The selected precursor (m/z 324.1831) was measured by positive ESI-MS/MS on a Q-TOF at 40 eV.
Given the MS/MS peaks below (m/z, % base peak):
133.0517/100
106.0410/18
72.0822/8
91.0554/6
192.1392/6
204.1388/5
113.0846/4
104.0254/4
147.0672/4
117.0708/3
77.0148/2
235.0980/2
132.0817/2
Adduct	[M+H]+
Neutral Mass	323.1746
Precursor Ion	C18H22N5O+
Fragments	192.1392 C12H18NO+, 133.0517 C6H5N4+, 106.0410 C5H4N3+, 91.0554 C7H7+, 72.0822 C4H10N+
Diagnostic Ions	91.0554 = benzyl/tropylium
Formula	C18H21N5O
Rdbe	11
Groups	tertiary amine; aniline nitrogen; nitrile; benzene ring; morpholine
Smiles	c1cccc(C2C(CNc3cnc(C#N)cn3)OCCN2CC)c1
Name	5-({[(2S,3S)-4-ethyl-3-phenylmorpholin-2-yl]methyl}amino)pyrazine-2-carbonitrile
